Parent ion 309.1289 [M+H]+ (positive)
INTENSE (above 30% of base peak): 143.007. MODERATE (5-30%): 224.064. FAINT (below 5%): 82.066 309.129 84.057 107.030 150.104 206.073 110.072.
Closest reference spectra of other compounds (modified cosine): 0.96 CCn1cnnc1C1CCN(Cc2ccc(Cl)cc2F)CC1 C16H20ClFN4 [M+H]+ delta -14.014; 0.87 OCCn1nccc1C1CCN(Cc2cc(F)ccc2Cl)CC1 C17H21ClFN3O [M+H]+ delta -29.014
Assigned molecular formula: C15H18ClFN4
Name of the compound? 1-[(4-chloro-2-fluorophenyl)methyl]-4-(4-methyl-4H-1,2,4-triazol-3-yl)piperidine
Any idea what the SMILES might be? c1cc(CN2CCC(c3nncn3C)CC2)c(F)cc1Cl
Instrument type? Bruker timsTOF Pro 2
Energy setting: 40 eV
CCS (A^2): 169.1
